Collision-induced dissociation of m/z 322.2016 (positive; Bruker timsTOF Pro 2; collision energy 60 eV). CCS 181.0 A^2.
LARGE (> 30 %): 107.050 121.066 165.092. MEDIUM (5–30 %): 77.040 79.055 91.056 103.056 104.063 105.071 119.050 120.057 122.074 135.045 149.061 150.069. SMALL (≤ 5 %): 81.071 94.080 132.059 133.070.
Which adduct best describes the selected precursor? [M+H]+. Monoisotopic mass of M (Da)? 321.1940. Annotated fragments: 165.092 C10H13O2+, 149.061 C9H9O2+, 121.066 C8H9O+, 107.050 C7H7O+, 91.056 C7H7+. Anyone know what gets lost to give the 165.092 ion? C8H15NO2. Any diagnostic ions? 121.066 = methoxybenzyl; 107.050 = hydroxybenzyl; 91.056 = benzyl/tropylium. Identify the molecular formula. C18H27NO4. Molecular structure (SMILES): C1CCCCC1(O)C(=O)N(C)Cc1cc(OC)c(OC)cc1C.
